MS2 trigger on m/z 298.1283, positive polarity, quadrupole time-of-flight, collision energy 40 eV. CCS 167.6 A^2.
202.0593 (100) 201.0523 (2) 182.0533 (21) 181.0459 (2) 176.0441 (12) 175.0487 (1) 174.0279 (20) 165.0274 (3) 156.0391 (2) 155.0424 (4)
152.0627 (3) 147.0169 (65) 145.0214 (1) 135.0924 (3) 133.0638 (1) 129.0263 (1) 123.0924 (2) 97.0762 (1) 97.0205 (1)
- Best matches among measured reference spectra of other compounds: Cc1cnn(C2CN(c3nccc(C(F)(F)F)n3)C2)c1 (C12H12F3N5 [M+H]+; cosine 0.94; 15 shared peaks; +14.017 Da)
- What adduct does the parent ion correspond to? [M+H]+
- Which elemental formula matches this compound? C13H14F3N5
- What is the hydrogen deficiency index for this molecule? 8
- Resolved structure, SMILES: Cc1cc(C)n(C2CN(c3nccc(C(F)(F)F)n3)C2)n1
